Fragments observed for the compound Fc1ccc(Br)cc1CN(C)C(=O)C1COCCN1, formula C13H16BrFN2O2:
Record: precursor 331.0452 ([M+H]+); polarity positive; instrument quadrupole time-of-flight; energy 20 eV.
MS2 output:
331.046:30[C13H17BrFN2O2+] 217.998:100[C8H10BrFN+] 186.955:6[C7H5BrF+] 86.061:91[C4H8NO+]
